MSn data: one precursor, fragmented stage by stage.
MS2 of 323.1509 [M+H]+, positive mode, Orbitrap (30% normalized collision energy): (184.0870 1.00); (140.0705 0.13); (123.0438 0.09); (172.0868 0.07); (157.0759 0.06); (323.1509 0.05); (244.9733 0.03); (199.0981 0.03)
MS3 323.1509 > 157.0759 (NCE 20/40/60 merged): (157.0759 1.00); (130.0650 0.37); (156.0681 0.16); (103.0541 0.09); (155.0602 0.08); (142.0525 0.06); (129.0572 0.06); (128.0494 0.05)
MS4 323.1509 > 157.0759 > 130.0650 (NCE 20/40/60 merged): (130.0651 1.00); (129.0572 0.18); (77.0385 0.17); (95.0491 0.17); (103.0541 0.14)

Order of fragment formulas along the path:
C18H19N4O2+ -(C8H10N2O2)-> C10H9N2+ -(CHN)-> C9H8N+
Formula	C18H18N4O2
Smiles	Cc1cc(C(=O)N2CCc3[nH]cnc3C2c2cccnc2)oc1C
